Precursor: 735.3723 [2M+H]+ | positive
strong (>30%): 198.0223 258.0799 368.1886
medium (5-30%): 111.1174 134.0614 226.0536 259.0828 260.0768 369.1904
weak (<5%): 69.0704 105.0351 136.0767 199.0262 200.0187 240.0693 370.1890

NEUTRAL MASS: 367.1817
FORMULA: C19H29NO4S
FRAGMENTS: 368.1886 C19H30NO4S+; 258.0799 C11H16NO4S+; 226.0536 C10H12NO3S+; 198.0223 C8H8NO3S+; 134.0614 C8H8NO+
DIAGNOSTIC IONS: 105.0351 = benzoyl
NAME: N-(4,4-dimethylcyclohexyl)-4-(2-methoxyethanesulfonyl)-N-methylbenzamide
SMILES: C1(N(C)C(=O)c2ccc(S(=O)(=O)CCOC)cc2)CCC(C)(C)CC1
INSTRUMENT: Bruker timsTOF Pro 2
COLLISION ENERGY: 60 eV
CCS: 279.0
